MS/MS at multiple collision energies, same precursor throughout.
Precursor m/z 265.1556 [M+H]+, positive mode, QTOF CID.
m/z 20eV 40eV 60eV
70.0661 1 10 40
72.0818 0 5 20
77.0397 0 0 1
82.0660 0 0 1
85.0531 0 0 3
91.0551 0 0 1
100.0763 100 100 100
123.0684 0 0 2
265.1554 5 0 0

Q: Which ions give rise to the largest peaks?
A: 100.0763 C5H10NO+; 72.0818 C4H10N+; 70.0661 C4H8N+
Q: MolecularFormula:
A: C14H20N2O3
Q: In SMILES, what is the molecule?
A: Cc1ccc(NC(=O)C2COCCN2C)c(C)c1O
